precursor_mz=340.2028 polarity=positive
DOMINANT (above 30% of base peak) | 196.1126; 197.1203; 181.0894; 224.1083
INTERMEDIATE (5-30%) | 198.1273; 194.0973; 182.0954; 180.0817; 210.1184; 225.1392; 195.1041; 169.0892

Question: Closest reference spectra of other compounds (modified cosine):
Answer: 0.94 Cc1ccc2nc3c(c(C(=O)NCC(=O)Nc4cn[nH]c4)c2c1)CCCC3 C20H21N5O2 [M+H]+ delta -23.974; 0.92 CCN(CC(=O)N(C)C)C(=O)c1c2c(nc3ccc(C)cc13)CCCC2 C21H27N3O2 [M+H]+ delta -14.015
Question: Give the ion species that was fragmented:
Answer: [M+H]+
Question: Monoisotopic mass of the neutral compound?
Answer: 339.1947
Question: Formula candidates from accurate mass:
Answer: C20H25N3O2 (+2.5 ppm), C15H25F4N3O (+6.3 ppm), C13H30FN5S2 (+8.4 ppm); 29 CHNOPSFCl formulas within 10 ppm
Question: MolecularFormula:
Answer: C20H25N3O2
Question: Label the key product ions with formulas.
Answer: 197.1203 C14H15N+, 196.1126 C14H14N+, 181.0894 C13H11N+
Question: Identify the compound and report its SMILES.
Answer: Cc1ccc2nc3c(c(C(=O)N(CC(N)=O)C(C)C)c2c1)CCCC3
Question: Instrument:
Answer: Bruker timsTOF Pro 2
Question: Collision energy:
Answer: 60 eV
Question: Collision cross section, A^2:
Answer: 179.7
